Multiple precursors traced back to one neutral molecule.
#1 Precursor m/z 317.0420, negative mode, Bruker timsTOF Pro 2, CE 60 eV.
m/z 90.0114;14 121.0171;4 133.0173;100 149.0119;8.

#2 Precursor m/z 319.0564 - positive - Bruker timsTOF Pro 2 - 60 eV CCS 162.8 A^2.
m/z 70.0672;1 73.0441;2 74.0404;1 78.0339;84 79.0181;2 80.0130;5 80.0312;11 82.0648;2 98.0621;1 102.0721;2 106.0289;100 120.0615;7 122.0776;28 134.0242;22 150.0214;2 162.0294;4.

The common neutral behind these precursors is 318.0493 from 317.0420 as [M-H]-; 318.0491 from 319.0564 as [M+H]+.
Formula: C12H12F2N2O4S
Fragments: from the [M-H]- precursor, 133.0173 C7H3NO2-
Smiles: O=c1[nH]c2ccc(S(=O)(=O)N3CCCC3C(F)F)cc2o1
Name: 6-{[(2R)-2-(difluoromethyl)pyrrolidin-1-yl]sulfonyl}-2,3-dihydro-1,3-benzoxazol-2-one
